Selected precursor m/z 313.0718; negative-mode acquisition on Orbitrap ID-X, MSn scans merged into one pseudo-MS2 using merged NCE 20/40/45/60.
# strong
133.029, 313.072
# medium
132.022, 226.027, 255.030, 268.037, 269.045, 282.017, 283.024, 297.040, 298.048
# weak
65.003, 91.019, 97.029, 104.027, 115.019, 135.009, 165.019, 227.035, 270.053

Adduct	[M-H]-
Formula	C17H14O6
Neutral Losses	CH3 (a methyl radical) to 298.048
Class	Phenylpropanoids and polyketides / Flavonoids
Smiles	COc1cc(OC)c2c(=O)cc(-c3ccc(O)c(O)c3)oc2c1
Name	5,7-Dimethoxyluteolin
